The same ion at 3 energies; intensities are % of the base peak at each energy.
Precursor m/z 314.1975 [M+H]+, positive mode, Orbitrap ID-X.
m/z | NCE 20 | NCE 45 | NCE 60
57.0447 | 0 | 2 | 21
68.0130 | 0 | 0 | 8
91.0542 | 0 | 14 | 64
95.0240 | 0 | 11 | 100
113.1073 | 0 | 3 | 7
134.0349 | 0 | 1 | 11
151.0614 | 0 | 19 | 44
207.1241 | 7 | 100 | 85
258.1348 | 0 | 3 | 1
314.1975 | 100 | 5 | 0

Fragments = 207.1241 C10H15N4O+; 151.0614 C6H7N4O+; 134.0349 C6H4N3O+; 91.0542 C7H7+
Formula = C17H23N5O
Smiles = CCCCN(C)c1ncc(C(=O)NCc2ccccc2)c(N)n1
Name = 4-AMINO-N-BENZYL-2-[BUTYL(METHYL)AMINO]PYRIMIDINE-5-CARBOXAMIDE
